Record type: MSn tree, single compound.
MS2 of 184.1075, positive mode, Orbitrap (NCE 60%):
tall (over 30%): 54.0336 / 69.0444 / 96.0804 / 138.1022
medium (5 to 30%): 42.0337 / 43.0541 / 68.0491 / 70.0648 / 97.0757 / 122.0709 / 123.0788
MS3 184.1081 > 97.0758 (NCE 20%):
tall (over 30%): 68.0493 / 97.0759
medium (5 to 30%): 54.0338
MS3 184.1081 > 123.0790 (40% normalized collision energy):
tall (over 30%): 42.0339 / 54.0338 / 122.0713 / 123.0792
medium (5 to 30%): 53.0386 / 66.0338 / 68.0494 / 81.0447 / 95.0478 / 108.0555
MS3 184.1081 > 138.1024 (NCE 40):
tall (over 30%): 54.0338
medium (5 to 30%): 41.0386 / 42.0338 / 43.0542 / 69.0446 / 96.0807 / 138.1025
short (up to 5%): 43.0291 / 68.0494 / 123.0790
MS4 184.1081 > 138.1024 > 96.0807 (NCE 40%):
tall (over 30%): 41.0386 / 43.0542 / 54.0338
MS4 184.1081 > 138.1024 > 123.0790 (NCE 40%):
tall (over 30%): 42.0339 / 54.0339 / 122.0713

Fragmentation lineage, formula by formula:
C8H14N3O2+ -(C2H5O2)-> C6H9N3+
C8H14N3O2+ -(CH2O2)-> C7H12N3+ -(CH2N2)-> C6H10N+
C8H14N3O2+ -(CH2O2)-> C7H12N3+ -(CH3)-> C6H9N3+
Adduct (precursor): [M+H]+. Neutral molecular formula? C8H13N3O2. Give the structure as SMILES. CC(C)c1nc(CC(=O)O)n(C)n1.
